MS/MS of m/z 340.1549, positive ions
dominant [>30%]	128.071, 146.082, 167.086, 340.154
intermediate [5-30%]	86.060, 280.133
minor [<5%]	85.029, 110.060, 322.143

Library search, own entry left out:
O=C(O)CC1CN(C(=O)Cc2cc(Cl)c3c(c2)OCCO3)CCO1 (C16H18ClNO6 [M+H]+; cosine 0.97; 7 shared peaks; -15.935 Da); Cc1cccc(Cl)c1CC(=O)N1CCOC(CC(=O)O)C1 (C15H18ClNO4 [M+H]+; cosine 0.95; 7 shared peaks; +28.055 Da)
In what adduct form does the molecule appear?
[M+H]+
Based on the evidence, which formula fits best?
C20H21NO4
Precursor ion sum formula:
C20H22NO4+
Putative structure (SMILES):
O=C(O)CC1CN(C(=O)Cc2ccc(-c3ccccc3)cc2)CCO1
Instrument:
Bruker timsTOF Pro 2
Which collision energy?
20 eV
Collision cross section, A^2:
186.8
